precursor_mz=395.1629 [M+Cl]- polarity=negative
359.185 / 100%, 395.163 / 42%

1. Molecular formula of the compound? C22H24N4O
2. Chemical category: Benzene and substituted derivatives / Diphenylmethanes
3. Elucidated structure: O=C(NCCc1cnc[nH]1)C1CN(C(c2ccccc2)c2ccccc2)C1
4. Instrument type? Orbitrap ID-X
5. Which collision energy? 15% (normalized)
